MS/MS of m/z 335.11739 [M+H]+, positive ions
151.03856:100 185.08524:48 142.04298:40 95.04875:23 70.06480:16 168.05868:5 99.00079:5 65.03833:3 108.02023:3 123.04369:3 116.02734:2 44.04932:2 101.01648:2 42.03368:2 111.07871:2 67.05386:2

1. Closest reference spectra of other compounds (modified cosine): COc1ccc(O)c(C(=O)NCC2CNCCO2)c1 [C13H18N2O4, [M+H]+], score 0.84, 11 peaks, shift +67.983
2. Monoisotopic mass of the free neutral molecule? 334.1100
3. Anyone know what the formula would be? C15H18N4O3S
4. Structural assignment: COc1ccc(C(=O)N2CCN(c3nnc(C)s3)CC2)c(O)c1
5. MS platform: Orbitrap ID-X
6. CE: NCE 60
